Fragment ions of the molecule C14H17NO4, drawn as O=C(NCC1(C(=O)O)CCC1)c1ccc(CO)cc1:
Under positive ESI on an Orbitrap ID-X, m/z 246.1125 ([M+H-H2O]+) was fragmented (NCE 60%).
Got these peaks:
135.0437 : 100%;
89.0382 : 71%;
79.0539 : 33%;
107.0488 : 28%;
95.0488 : 24%;
125.0594 : 6%
